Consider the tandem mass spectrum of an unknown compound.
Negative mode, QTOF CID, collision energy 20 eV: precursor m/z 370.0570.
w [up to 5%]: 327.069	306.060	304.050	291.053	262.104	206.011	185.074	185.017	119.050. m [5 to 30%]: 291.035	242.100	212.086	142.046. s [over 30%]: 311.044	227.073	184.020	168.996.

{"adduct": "[M-H]-", "formula": "C16H15F2NO5S", "smiles": "N(C)(c1ccc(F)c(F)c1)S(=O)(=O)c1cc(CC(=O)O)ccc1OC"}
